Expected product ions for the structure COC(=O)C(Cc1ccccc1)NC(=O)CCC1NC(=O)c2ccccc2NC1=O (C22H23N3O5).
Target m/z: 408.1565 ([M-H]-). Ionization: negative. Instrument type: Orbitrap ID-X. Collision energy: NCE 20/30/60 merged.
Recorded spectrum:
peak_mz,abundance [%],label
408.155,17,C22H22N3O5-
332.138,12,C20H18N3O2-
188.070,13,C11H10NO2-
187.050,9,C10H7N2O2-
175.050,100,C9H7N2O2-
159.055,15,C9H7N2O-
148.039,35,C8H6NO2-
144.044,6,C9H6NO-
132.044,11,C8H6NO-
120.044,6,C7H6NO-
92.050,22,C6H6N-
41.998,18,CNO-
